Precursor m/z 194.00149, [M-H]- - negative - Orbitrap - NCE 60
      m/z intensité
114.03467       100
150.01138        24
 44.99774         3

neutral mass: 195.0087
precursor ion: C9H5ClNO2-
fragments: 150.01138 C8H5ClN-; 114.03467 C8H4N-
neutral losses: CO2 (carbon dioxide) to 150.01138
formula: C9H6ClNO2
rdbe: 7
class: Organoheterocyclic compounds / Indoles and derivatives
groups: carboxylic acid; benzene ring; indole; aryl chloride
smiles: O=C(O)c1cc2cc(Cl)ccc2[nH]1
name: 5-Chloroindole-2-carboxylic acid
